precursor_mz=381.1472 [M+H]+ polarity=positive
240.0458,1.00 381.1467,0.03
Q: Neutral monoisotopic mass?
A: 380.1397
Q: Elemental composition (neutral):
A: C19H17FN6O2
Q: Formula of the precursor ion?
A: C19H18FN6O2+
Q: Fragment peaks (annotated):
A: 240.0458 C14H7FNO2+
Q: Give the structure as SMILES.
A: n1nnc(C(CCC)NC(=O)c2ccc3noc(-c4ccc(F)cc4)c3c2)[nH]1
Q: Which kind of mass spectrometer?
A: Bruker timsTOF Pro 2
Q: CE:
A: 20 eV
Q: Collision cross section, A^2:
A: 196.2
